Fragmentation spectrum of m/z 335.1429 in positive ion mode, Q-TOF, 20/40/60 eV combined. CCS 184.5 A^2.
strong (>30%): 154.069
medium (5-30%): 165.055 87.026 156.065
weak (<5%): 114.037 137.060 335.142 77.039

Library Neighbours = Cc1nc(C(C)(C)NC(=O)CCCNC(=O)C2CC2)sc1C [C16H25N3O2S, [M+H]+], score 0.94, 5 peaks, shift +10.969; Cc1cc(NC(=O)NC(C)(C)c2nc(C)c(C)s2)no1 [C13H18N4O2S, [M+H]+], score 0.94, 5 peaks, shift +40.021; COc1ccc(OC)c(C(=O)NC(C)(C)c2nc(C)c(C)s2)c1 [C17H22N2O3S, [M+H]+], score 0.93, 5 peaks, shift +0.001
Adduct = [M+H]+
Formula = C17H22N2O3S
Fragments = 165.055 C9H9O3+; 154.069 C8H12NS+
Smiles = COc1ccc(C(=O)NC(C)(C)c2nc(C)c(C)s2)cc1OC
